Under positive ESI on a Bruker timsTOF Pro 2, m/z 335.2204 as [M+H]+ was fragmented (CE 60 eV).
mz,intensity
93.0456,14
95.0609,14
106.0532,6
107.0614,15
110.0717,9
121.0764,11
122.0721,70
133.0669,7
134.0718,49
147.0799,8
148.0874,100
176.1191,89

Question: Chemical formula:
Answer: C16H26N6O2
Question: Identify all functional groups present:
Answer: amide; secondary amine; aniline nitrogen; piperidine
Question: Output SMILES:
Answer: CC(=O)NCCNC(=O)CNC1CCCN(c2ccc(C)nn2)C1
